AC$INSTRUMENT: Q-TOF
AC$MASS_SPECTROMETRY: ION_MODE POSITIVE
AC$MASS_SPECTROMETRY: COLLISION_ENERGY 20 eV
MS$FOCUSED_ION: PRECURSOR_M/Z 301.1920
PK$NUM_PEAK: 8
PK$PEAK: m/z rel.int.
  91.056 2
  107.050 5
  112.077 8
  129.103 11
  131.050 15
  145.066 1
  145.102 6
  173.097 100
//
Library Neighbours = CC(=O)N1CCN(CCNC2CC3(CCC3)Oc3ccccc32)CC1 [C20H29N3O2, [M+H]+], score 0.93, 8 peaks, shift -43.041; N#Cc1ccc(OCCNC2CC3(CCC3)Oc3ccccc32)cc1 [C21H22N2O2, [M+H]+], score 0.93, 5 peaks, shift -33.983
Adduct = [M+H]+
Formula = C18H24N2O2
Fragments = 173.097 C12H13O+, 145.102 C11H13+, 131.050 C9H7O+, 129.103 C6H13N2O+, 112.077 C6H10NO+, 107.050 C7H7O+
Smiles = O=C(NCCNC1CC2(CCC2)Oc2ccccc21)C1CC1
